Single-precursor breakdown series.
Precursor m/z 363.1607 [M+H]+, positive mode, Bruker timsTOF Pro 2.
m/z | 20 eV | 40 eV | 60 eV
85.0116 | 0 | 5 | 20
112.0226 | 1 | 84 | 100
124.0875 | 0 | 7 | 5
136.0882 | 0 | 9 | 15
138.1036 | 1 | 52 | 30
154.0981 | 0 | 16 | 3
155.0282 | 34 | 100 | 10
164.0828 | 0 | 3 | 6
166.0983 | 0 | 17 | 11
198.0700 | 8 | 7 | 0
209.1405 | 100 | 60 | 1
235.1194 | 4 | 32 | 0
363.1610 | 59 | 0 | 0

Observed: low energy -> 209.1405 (C10H17N4O+) base peak; high energy -> 112.0226 (C5H6NS+) base peak.
Formula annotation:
C16H22N6O2S
SMILES:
CN(C)c1nccc(C2CN(C(=O)NCCc3cscn3)CCO2)n1
